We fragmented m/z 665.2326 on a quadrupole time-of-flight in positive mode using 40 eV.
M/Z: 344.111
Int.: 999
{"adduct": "[2M+Na]+", "neutral_mass": "321.1212", "formula": "C16H19NO6"}
